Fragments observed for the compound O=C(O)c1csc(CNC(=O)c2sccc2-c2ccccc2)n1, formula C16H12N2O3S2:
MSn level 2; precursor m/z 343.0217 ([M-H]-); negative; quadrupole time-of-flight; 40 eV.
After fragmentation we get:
s (> 30 %): [111.003 [C4H3N2S-]; 159.028 [C10H7S-]; 166.066; 258.005]
m (5–30 %): [70.983; 71.991; 97.994; 112.012; 133.011; 196.022 [C12H6NS-]; 197.029; 203.064; 205.074; 226.039; 237.047; 265.042]
